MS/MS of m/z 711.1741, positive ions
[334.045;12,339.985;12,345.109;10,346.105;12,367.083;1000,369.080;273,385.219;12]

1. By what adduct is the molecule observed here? [2M+Na]+
2. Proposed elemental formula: C18H17ClN2O3
3. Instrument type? Bruker timsTOF Pro 2
4. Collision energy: 20 eV
5. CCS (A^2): 292.5
